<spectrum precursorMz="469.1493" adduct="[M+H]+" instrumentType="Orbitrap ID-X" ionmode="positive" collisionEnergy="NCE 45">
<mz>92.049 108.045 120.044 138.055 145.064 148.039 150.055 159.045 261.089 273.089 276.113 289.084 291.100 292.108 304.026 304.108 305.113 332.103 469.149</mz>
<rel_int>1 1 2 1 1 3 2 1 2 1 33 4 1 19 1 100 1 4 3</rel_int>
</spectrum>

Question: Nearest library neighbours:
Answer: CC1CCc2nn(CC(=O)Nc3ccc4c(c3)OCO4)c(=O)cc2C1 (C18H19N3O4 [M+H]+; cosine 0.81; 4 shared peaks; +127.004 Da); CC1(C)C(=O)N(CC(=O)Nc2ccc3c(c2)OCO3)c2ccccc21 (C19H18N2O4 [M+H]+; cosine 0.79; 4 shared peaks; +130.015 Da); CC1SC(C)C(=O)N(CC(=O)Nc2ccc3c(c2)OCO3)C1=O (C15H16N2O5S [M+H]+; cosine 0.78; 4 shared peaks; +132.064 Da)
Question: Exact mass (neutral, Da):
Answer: 468.1434
Question: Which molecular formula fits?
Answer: C26H20N4O5
Question: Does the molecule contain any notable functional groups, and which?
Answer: amide; methoxy; benzene ring; imidazole; pyrimidine
Question: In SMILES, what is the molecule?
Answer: COc1ccc(-c2cc(=O)n3c4ccccc4n(CC(=O)Nc4ccc5c(c4)OCO5)c3n2)cc1
